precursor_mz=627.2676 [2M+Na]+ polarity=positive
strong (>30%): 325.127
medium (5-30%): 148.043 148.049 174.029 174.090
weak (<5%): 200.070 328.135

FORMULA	C15H18N4O3
PRECURSOR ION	C30H36N8NaO6+
SMILES	Cn1ccnc(NC(=O)NC(CO)Cc2ccccc2)c1=O
NAME	1-(1-hydroxy-3-phenylpropan-2-yl)-3-(4-methyl-3-oxo-3,4-dihydropyrazin-2-yl)urea
INSTRUMENT	Bruker timsTOF Pro 2
COLLISION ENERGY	stepped 20/40/60 eV
CCS	250.6
